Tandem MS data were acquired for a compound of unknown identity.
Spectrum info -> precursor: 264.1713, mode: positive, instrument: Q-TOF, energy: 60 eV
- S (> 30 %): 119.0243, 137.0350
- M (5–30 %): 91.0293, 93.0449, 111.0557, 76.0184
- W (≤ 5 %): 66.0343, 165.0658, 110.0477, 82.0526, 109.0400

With [M+H]+ as the ion type, we get M = 264.1713 - 1.0073 = 263.1640.
Even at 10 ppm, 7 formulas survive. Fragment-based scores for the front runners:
C14H21N3O2 +2.5 ppm, 100%
C9H22ClN7 +5.7 ppm, 50%
C7H18FN9O +8.3 ppm, 7%
Record: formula C14H21N3O2; mass accuracy +2.5 ppm; RDBE 6; chosen by fragment support.
Sub-formulas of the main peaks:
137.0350 C6H5N2O2+, loss of C8H17N
119.0243 C6H3N2O+, loss of C8H19NO
111.0557 C5H7N2O+, loss of C9H15NO
93.0449 C5H5N2+, loss of C9H17NO2
91.0293 C5H3N2+, loss of C9H19NO2
Putative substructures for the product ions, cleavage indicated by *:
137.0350 *C(=O)Nc1ccc(=O)n(*)c1
119.0243 *Cn1cc(N*)ccc1=O
111.0557 *Nc1ccc(=O)n(*)c1
Output: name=1-cyclohexyl-3-(1-ethyl-6-oxo-1,6-dihydropyridin-3-yl)urea; formula=C14H21N3O2; smiles=CCn1cc(NC(=O)NC2CCCCC2)ccc1=O
